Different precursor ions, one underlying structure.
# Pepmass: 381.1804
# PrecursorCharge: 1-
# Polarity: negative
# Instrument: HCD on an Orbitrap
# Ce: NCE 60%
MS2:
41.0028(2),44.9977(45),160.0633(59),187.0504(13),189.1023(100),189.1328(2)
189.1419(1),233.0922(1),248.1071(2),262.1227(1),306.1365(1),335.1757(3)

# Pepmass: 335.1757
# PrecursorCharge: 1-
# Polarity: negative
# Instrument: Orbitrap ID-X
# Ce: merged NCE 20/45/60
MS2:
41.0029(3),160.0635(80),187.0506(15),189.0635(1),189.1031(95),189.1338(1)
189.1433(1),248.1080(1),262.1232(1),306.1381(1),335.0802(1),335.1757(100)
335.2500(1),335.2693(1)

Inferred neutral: 336.1822 from 381.1804 as [M+HCOO]-; 336.1830 from 335.1757 as [M-H]-
{"formula": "C21H24N2O2", "fragments": "from the [M-H]- precursor, 189.1031 C11H13N2O-; 187.0506 C10H7N2O2-; 160.0635 C9H8N2O-; 41.0029 C2HO-", "smiles": "CCN1C(=O)CCc2cc(NC(=O)CCCc3ccccc3)ccc21"}
